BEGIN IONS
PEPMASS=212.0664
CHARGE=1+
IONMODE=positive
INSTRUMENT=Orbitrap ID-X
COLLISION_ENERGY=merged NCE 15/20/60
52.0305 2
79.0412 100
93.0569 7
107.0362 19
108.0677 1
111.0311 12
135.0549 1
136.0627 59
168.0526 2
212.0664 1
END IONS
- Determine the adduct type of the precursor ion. [M+H]+
- Which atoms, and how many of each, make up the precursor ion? C8H10N3O4+
- Can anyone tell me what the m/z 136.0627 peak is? C7H8N2O+
- What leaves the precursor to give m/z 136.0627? CH2NO3
- Molecular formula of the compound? C8H9N3O4
- Degrees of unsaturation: 6
- Structural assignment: O=C(NCCO[N+](=O)[O-])c1cccnc1
- Identify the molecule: Nicorandil
